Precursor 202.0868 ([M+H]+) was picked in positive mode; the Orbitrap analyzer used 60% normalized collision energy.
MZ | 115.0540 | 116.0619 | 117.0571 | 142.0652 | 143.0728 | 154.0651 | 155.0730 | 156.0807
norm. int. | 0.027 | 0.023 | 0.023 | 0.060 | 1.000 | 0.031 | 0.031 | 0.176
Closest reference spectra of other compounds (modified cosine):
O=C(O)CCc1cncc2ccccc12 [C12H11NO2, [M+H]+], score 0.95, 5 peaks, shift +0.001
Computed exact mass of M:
201.0790
Which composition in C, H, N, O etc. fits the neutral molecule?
C12H11NO2
Putative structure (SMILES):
O=C(O)CCc1ccnc2ccccc12
Putative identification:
4-quinolinepropanoic acid
